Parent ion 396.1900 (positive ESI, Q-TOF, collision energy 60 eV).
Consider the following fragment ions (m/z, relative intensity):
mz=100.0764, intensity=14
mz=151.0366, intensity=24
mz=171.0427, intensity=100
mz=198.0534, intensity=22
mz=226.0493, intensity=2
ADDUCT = [M+H]+
FORMULA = C20H24F3N3O2
SMILES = O1CCN(CC2CCN(Cc3coc(-c4ccc(C(F)(F)F)cc4)n3)C2)CC1
